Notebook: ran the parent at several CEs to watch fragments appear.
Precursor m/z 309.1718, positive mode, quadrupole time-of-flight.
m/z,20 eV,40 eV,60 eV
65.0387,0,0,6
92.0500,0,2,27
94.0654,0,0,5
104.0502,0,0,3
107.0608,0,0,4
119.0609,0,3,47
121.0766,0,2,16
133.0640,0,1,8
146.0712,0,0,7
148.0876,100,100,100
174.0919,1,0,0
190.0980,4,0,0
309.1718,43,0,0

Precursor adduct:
[M+H]+
Assign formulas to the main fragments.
148.0876 C8H10N3+; 121.0766 C7H9N2+; 119.0609 C7H7N2+; 92.0500 C6H6N+
Formula:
C18H20N4O
Structure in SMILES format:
O=C(CCN1CCc2cncnc2C1)N1CCc2ccccc21
